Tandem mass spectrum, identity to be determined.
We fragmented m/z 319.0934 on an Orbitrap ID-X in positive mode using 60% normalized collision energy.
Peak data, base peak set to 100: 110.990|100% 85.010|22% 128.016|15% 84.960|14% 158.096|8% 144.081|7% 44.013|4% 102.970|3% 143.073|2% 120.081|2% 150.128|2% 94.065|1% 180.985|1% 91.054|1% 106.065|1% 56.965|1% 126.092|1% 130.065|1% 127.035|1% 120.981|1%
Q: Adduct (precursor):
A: [M+H]+
Q: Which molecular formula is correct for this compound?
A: C16H18N2OS2
Q: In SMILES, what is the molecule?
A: CCC(C)c1ccccc1NC(=S)NC(=O)c1cccs1
